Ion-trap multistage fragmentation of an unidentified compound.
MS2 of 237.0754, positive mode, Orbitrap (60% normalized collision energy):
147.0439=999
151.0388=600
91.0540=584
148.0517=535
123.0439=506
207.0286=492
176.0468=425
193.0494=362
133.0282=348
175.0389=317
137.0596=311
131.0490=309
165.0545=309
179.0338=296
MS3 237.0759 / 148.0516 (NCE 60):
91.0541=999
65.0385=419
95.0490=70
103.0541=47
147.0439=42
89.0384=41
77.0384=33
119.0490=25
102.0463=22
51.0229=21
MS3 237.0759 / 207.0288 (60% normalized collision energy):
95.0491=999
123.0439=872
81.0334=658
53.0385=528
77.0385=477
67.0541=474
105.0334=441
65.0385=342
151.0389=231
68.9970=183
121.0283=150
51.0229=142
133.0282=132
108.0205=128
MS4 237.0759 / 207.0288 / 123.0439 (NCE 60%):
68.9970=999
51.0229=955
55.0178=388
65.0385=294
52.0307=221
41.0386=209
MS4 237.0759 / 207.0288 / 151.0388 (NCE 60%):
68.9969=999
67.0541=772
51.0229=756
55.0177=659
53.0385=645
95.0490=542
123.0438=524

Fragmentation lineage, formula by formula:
C12H13O5+, minus C3H5O3 gives C9H8O2+
C12H13O5+, minus C2H6 gives C10H7O5+, minus C2O2 gives C8H7O3+
Adduct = [M+H]+
Formula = C12H12O5
Class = Coumarins and derivatives
Smiles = c12oc(=O)ccc1cc(OC)c(OC)c2OC
Name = Dimethylfraxetin
